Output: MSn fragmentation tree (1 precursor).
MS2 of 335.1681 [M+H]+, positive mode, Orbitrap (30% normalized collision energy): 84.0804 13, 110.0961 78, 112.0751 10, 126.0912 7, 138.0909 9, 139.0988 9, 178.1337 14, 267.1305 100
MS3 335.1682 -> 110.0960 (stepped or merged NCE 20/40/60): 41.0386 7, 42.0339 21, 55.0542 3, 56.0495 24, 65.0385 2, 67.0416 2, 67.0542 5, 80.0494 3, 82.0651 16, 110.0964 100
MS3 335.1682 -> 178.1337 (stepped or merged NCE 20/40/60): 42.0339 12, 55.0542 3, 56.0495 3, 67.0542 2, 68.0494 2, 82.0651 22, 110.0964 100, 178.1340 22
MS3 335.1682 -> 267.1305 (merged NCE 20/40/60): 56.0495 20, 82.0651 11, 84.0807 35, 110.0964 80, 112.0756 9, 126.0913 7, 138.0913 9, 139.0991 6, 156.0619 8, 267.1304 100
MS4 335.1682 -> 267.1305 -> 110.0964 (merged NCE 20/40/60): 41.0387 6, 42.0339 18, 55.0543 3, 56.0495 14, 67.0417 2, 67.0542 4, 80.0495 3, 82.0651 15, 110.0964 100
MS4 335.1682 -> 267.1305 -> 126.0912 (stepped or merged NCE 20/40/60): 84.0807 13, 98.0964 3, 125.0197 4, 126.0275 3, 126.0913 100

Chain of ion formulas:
C17H21F2N4O+ -(C10H9F2N3O)-> C7H12N+
C17H21F2N4O+ -(C7H5F2NO)-> C10H16N3+
C17H21F2N4O+ -(C3H4N2)-> C14H17F2N2O+ -(C7H5F2NO)-> C7H12N+
C17H21F2N4O+ -(C3H4N2)-> C14H17F2N2O+ -(C7H5F2N)-> C7H12NO+
Q: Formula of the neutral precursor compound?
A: C17H20F2N4O
Q: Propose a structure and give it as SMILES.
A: CC(C(=O)Nc1ccc(F)c(F)c1)N1CCCC(n2cccn2)C1
